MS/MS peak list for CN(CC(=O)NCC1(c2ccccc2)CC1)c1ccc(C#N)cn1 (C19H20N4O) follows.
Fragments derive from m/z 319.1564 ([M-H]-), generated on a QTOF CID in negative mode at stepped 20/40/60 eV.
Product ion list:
strong (>30%): 103.030 [C6H3N2-] 146.072 [C8H8N3-] 319.157 [C19H19N4O-]
medium (5-30%): 131.049 [C9H7O-] 172.051 [C9H6N3O-]
weak (<5%): 157.027 [C8H3N3O-]
